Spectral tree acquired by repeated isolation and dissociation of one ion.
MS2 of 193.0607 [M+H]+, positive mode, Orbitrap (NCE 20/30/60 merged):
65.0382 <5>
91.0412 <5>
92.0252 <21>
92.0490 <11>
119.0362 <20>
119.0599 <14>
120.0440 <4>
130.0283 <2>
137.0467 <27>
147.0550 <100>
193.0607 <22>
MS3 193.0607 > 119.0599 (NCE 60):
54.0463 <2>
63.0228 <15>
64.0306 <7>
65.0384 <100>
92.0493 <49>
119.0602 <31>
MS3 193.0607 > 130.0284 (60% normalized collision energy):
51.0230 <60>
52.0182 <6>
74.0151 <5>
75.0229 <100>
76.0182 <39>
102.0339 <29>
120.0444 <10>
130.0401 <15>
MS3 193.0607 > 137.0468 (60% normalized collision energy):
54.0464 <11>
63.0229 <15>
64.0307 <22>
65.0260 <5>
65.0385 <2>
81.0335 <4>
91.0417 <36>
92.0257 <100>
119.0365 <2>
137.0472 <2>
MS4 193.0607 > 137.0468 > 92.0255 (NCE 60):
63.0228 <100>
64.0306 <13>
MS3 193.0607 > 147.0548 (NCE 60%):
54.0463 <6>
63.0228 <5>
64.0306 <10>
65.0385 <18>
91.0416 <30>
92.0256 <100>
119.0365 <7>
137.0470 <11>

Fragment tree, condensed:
C9H9N2O3+ -(C2H2O3)-> C7H7N2+
C9H9N2O3+ -(CH5NO2)-> C8H4NO+
C9H9N2O3+ -(CH2O2)-> C8H7N2O+
1. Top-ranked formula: C9H8N2O3
2. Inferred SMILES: O=C(O)Cn1[nH]c2ccccc2c1=O
